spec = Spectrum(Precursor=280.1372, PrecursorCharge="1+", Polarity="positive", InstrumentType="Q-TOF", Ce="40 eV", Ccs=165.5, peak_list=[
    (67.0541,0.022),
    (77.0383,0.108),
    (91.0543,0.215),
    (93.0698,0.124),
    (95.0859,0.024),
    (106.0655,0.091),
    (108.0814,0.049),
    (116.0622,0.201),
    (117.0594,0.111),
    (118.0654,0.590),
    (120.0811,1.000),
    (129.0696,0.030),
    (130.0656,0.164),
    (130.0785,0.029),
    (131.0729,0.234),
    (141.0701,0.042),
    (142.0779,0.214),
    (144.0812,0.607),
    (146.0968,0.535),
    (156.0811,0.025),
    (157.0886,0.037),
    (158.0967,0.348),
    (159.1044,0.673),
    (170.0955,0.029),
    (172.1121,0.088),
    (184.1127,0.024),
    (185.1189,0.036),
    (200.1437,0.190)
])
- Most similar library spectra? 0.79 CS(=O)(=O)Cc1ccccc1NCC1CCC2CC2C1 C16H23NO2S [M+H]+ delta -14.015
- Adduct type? [M+H]+
- Determine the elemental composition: C15H21NO2S
- Peak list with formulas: 159.1044 C11H13N+; 158.0967 C11H12N+; 146.0968 C10H12N+; 144.0812 C10H10N+; 131.0729 C9H9N+; 120.0811 C8H10N+; 118.0654 C8H8N+; 91.0543 C7H7+
- Degree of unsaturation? 6
- Propose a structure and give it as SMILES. CS(=O)(=O)Cc1ccccc1NCC1CC2CC2C1
